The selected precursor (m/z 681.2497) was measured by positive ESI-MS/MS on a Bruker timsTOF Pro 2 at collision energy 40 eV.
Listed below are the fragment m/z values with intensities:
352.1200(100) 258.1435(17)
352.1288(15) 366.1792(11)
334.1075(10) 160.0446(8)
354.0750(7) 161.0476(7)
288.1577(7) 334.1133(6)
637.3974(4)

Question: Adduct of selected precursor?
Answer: [2M+Na]+
Question: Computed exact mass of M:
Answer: 329.1297
Question: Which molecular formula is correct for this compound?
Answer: C15H23NO5S
Question: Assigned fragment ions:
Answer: 352.1200 C15H23NNaO5S+; 160.0446 C6H10NO2S+
Question: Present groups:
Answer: phenol, alcohol, methoxy, aniline nitrogen, sulfonamide, benzene ring
Question: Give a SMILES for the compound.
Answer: COC(CS(=O)(=O)Nc1c(O)cccc1CO)C1CCCC1
